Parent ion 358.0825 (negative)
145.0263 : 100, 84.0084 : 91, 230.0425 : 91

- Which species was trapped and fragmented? [M+Cl]-
- Formula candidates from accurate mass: C17H16F3NO2 (-0.7 ppm), C12H17ClF3N5 (+2.0 ppm), C12H14FN7O3 (-3.5 ppm), C10H13F4N7O (+4.1 ppm); 28 CHNOPSFCl formulas within 5 ppm
- Which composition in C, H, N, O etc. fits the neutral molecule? C17H16F3NO2
- Identify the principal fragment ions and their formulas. 84.0084 C3H2NO2-
- Putative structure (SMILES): FC(F)(F)c1cccc(C(=O)NCC(O)Cc2ccccc2)c1
- Which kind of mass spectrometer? Orbitrap ID-X
- Collision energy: 60% (normalized)
